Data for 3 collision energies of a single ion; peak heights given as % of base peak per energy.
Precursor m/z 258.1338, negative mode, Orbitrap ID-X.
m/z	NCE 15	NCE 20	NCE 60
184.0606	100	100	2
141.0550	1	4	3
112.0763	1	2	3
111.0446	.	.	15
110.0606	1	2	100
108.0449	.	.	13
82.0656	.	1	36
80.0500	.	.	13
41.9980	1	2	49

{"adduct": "[M-H]-", "fragments": "111.0446 C6H7O2-, 110.0606 C6H8NO-, 108.0449 C6H6NO-, 82.0656 C5H8N-, 80.0500 C5H6N-, 41.9980 CNO-", "formula": "C12H21NO5", "smiles": "CC(C)(C)OC(=O)NC(C(=O)O)C1CCOCC1"}
